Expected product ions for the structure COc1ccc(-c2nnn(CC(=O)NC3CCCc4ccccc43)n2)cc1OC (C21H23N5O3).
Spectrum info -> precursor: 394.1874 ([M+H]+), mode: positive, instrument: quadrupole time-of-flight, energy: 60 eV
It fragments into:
- ABUNDANT, >30%: 91.0545 [C7H7+], 131.0861 [C10H11+]
- LESS ABUNDANT, 5-30%: 115.0545 [C9H7+], 116.0622 [C9H8+], 128.0625 [C10H8+], 129.0702 [C10H9+], 143.0863, 164.0715
